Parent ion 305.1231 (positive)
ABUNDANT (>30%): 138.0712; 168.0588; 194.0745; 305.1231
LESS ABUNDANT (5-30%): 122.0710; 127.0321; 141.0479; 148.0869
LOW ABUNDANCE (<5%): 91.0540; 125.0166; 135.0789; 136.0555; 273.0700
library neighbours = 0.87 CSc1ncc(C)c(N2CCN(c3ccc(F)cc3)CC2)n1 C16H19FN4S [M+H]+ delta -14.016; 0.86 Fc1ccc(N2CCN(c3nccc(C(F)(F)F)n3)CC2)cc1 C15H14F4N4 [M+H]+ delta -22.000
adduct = [M+H]+
formula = C15H17FN4S
precursor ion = C15H18FN4S+
smiles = CSc1nccc(N2CCN(c3ccccc3F)CC2)n1
instrument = Orbitrap ID-X
collision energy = NCE 45%
